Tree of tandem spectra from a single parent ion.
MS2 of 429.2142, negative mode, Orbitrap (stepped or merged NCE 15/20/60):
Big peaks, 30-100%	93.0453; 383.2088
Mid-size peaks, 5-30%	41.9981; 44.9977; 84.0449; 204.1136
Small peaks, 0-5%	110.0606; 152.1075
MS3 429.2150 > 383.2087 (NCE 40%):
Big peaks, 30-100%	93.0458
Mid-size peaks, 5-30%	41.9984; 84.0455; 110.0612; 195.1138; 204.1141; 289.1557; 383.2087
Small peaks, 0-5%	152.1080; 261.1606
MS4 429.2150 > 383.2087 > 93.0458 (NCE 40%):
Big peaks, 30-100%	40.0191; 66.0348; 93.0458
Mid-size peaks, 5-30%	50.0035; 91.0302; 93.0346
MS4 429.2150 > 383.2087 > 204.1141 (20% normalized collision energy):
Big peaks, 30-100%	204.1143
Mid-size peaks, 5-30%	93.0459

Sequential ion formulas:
C22H29N4O5- -(CH2O2)-> C21H27N4O3- -(C16H22N2O3)-> C5H5N2-
C22H29N4O5- -(CH2O2)-> C21H27N4O3- -(C10H13NO2)-> C11H14N3O-
1. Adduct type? [M+HCOO]-
2. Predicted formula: C21H28N4O3
3. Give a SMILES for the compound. O=C(C1CCN(C(=O)C2CC2)CC1)N1CCC(C(=O)Nc2ccccn2)CC1
